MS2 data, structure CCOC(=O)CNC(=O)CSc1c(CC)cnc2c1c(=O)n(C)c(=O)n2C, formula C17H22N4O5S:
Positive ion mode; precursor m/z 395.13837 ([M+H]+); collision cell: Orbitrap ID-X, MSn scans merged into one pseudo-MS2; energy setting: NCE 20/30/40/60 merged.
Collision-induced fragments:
137.02923 ... 0.050
163.03230 ... 0.035
165.04802 ... 0.044
191.02716 ... 0.053
204.05887 ... 0.045
206.07459 ... 0.048
207.05874 ... 0.035
220.05388 ... 0.058
221.03791 ... 0.101
236.10287 ... 0.104
248.04871 ... 0.241
249.05657 ... 0.185
250.06430 ... 0.324
264.07993 ... 1.000
292.07476 ... 0.205
